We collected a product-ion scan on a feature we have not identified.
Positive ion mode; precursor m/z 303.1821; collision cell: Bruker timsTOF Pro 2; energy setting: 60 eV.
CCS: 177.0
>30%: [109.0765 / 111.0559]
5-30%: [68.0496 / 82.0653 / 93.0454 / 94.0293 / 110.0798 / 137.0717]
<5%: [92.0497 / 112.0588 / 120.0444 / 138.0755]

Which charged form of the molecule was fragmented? [M+H]+. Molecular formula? C16H22N4O2. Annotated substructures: amide; pyridine; pyrazole. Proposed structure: Cc1nn(CC(C)C)c(C)c1CC(=O)Nc1ncccc1O.
